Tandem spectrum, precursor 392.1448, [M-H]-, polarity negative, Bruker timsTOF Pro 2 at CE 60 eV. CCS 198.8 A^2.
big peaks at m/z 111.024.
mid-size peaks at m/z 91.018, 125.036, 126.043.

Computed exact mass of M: 393.1522. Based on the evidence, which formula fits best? C19H24FN3O3S. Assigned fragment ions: 126.043 C5H6N2O2-, 125.036 C5H5N2O2-, 91.018 C6H3O-. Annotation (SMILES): CCC(NC(=O)c1sc(COc2ccc(F)cc2)nc1C)(C(N)=O)C(C)C.
